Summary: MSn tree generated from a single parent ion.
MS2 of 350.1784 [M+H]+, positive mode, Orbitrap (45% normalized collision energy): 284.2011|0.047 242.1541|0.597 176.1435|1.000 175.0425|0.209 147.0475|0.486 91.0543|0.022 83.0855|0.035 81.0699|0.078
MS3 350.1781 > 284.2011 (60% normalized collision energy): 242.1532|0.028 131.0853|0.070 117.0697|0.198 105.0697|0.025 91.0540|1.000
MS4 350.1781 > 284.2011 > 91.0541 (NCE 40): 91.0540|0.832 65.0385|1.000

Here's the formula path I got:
C19H28NO3S+ -(H2O2S)-> C19H26NO+ -(C12H19NO)-> C7H7+
formula	C19H27NO3S
smiles	O=C(CC1CCCS(=O)(=O)C1)N1CCC(Cc2ccccc2)CC1
